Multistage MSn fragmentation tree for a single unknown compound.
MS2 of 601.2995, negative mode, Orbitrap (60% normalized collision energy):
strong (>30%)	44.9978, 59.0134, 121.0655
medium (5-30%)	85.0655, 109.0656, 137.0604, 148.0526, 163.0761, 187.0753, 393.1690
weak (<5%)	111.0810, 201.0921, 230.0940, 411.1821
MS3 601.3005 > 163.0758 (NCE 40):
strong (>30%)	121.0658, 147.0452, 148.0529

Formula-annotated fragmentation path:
C33H45O10- -(C23H34O8)-> C10H11O2-
1. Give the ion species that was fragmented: [M+HCOO]-
2. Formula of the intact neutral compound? C32H44O8
3. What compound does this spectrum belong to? Cucurbitacin E
4. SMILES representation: CC(=O)OC(C)(C)C=CC(=O)C(C)(O)C1C(O)CC2(C)C3CC=C4C(C=C(O)C(=O)C4(C)C)C3(C)C(=O)CC12C
